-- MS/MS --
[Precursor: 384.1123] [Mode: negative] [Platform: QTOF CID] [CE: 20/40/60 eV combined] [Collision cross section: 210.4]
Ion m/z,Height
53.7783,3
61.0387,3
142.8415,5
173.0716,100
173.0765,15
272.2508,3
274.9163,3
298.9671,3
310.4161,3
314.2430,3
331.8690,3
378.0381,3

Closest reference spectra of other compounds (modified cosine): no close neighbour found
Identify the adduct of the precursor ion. [M-H]-
Formula: C20H20ClN3O3
Assign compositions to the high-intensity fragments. 173.0716 C10H9N2O-
Suggested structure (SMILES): CC(C)Oc1ccc(NC(=O)Cc2nn(C)c(=O)c3ccccc23)cc1Cl
